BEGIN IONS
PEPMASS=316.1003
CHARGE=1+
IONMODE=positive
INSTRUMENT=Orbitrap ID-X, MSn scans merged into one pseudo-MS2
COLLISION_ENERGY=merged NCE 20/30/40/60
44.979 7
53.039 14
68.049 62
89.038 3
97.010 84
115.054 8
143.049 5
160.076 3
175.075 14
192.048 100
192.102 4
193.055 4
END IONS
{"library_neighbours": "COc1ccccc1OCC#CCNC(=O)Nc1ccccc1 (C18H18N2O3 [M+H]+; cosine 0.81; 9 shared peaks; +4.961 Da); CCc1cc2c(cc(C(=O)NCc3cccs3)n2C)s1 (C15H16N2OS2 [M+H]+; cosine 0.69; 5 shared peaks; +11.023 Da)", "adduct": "[M+H]+", "formula": "C17H17NO3S", "fragments": "193.055 C10H11NOS+, 192.048 C10H10NOS+, 175.075 C11H11O2+, 143.049 C10H7O+, 115.054 C9H7+, 97.010 C5H5S+, 68.049 C4H6N+, 53.039 C4H5+", "groups": "amide; methoxy; benzene ring; thiophene; alkyne", "smiles": "COc1ccccc1OCC#CCNC(=O)Cc1cccs1"}
